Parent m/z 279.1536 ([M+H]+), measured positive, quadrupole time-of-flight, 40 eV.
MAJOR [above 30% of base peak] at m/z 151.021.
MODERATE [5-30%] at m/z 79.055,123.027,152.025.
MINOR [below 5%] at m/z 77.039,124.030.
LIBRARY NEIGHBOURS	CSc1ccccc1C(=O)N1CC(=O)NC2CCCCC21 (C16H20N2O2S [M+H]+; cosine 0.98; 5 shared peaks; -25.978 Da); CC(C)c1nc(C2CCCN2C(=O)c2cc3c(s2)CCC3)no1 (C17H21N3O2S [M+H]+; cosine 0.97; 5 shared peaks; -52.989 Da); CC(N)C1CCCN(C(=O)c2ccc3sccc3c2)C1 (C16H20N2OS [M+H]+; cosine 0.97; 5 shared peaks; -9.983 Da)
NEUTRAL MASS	278.1453
CANDIDATE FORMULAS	C14H27ClOS (-2.8 ppm), C15H22N2OS (+3.7 ppm), C17H20F2O (-6.8 ppm), C12H26N2OS2 (-8.4 ppm); 18 CHNOPSFCl formulas within 10 ppm
FORMULA	C15H22N2OS
PRECURSOR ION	C15H23N2OS+
GROUPS	amide; secondary amine; thioether; benzene ring; pyrrolidine
NAME	4-(methylsulfanyl)-N-propyl-N-(pyrrolidin-3-yl)benzamide
SMILES	CCCN(C(=O)c1ccc(SC)cc1)C1CCNC1
